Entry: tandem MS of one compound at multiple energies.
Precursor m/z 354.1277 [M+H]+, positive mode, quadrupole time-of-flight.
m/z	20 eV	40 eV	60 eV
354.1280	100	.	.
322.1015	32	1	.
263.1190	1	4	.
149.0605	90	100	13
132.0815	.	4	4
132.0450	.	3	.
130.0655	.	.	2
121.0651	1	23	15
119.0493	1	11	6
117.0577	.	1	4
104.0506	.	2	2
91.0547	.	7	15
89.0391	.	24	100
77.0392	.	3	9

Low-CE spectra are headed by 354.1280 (C19H20N3O2S+); high-CE spectra are headed by 89.0391 (C7H5+).
1. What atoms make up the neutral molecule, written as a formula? C19H19N3O2S
2. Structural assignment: COCc1cccc(C(=O)Nc2nnc(-c3ccc(C)cc3C)s2)c1
